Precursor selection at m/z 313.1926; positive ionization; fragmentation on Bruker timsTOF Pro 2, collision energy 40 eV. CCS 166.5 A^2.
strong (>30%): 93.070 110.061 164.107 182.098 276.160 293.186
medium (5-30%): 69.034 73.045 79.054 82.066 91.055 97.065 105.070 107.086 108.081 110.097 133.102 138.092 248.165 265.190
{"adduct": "[M+H]+", "formula": "C16H25FN2O3", "smiles": "NC(=O)C1CCOC1CC1CCN(C(=O)C2(F)CCC2)CC1"}
